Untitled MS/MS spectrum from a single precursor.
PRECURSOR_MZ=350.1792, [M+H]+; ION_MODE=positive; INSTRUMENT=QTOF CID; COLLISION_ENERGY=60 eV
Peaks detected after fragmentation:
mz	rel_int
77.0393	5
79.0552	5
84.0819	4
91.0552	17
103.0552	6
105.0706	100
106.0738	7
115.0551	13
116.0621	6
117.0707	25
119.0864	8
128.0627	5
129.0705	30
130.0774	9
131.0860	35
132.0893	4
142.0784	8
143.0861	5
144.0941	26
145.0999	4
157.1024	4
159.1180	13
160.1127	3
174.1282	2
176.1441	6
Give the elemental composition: C19H27NO3S
Which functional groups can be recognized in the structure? amide, sulfone, benzene ring, piperidine
Structure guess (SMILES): Cc1ccccc1C1CCN(C(=O)CC2(CS(C)(=O)=O)CC2)CC1
